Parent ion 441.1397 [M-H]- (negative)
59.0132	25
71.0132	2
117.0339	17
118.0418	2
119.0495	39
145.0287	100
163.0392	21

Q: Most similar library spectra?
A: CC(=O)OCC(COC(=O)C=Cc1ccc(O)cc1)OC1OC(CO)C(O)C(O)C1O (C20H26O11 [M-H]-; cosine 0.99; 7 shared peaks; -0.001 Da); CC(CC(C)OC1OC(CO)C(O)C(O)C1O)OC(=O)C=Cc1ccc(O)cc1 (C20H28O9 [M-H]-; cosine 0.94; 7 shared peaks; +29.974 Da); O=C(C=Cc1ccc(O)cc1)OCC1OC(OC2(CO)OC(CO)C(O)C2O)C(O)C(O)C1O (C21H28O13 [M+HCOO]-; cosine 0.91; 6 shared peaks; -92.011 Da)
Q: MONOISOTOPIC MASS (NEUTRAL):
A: 442.1475
Q: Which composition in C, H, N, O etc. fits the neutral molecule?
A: C20H26O11
Q: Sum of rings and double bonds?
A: 8
Q: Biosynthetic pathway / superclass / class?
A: Shikimates and Phenylpropanoids; Phenylpropanoids (C6-C3)
Q: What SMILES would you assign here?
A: CC(=O)OCC(COC1OC(CO)C(O)C(O)C1O)OC(=O)C=Cc1ccc(O)cc1
Q: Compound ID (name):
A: Regaloside I
Q: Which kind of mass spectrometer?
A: Orbitrap ID-X
Q: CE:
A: NCE 60
